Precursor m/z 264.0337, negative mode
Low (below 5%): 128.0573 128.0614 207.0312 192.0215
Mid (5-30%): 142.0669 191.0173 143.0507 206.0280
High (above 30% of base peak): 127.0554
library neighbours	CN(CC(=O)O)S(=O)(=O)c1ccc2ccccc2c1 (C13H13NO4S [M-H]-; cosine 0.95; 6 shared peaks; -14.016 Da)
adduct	[M-H]-
formula	C12H11NO4S
fragments	206.0280 C10H8NO2S-; 191.0173 C10H7O2S-; 127.0554 C10H7-
smiles	O=C(O)CNS(=O)(=O)c1ccc2ccccc2c1
name	2-(naphthalene-2-sulfonamido)acetic acid
instrument	Bruker timsTOF Pro 2
collision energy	40 eV
ccs	158.6
